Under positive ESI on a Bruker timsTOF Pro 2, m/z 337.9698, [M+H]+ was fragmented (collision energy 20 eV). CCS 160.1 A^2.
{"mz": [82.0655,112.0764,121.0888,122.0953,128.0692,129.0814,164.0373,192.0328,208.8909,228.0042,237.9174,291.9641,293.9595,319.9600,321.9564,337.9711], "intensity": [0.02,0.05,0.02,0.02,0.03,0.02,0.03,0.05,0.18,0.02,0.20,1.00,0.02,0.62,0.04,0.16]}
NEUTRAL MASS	336.9620
PRECURSOR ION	C10H13BrNO5S+
FORMULA	C10H12BrNO5S
SMILES	O=C(O)C1CCN(S(=O)(=O)c2ccc(Br)o2)CC1
